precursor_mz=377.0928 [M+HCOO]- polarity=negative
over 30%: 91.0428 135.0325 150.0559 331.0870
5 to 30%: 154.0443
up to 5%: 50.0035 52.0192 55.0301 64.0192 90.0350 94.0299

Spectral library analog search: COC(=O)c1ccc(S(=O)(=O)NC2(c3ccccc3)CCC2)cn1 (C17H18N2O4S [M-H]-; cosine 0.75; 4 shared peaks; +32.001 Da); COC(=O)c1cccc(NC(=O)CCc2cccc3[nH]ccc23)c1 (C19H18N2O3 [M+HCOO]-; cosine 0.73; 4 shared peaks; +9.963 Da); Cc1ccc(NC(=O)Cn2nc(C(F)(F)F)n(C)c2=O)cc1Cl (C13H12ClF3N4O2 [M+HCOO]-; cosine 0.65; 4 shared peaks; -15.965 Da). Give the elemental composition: C15H16N4O3S. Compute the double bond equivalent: 10. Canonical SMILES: COC(=O)c1ccc(NC(=O)Nc2c3c(nn2C)CSC3)cc1. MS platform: Orbitrap ID-X, MSn scans merged into one pseudo-MS2. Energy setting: NCE 15/20/40/60 merged.
